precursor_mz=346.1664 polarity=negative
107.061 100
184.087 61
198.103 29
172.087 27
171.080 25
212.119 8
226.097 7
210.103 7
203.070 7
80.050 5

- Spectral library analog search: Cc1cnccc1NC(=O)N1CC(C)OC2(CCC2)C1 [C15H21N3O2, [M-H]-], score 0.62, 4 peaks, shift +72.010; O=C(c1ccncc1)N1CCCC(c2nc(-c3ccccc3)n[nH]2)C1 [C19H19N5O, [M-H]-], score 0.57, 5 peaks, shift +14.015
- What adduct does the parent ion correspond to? [M-H]-
- Candidate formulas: C10H27F2N7S2 (-0.2 ppm), C9H23F2N7O5 (+2.3 ppm), C20H21N5O (-2.7 ppm); 21 CHNOPSFCl formulas within 5 ppm
- Candidate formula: C20H21N5O
- double_bond_equivalents: 13
- Which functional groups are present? amide; benzene ring; pyridine
- Propose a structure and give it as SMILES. Cc1cccc(-c2nnc3n2CC(C(=O)Nc2cc(C)ccn2)CC3)c1
- Instrument: Orbitrap ID-X
- CE: NCE 60
